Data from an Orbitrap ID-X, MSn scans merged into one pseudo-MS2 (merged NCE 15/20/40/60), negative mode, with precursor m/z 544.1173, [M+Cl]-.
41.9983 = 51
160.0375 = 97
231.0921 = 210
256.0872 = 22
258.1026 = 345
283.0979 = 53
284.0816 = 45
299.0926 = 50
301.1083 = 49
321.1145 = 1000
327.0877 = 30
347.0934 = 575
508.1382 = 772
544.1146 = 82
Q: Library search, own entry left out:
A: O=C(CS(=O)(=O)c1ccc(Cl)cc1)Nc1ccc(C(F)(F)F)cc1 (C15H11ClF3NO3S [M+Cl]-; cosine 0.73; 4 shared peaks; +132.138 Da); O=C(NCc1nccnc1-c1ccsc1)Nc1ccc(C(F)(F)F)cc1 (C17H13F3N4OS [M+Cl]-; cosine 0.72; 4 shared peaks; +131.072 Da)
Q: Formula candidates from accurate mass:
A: C26H19F4N5O2 (+0.8 ppm), C17H28ClF4N5O4S (-1.5 ppm), C15H21F6N7O6 (+4.2 ppm); 197 CHNOPSFCl formulas within 5 ppm
Q: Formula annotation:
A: C26H19F4N5O2
Q: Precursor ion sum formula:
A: C26H19ClF4N5O2-
Q: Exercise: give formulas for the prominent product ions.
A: 508.1382 C26H18F4N5O2-; 283.0979 C18H11N4-; 258.1026 C17H12N3-; 231.0921 C16H11N2-; 160.0375 C7H5F3N-
Q: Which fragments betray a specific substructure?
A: 41.9983 = cyanate
Q: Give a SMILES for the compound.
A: Cc1cnc(-c2ccc(-c3ccc(NC(=O)Nc4cccc(C(F)(F)F)c4)cc3F)c3c2C(=O)NC3)[nH]1
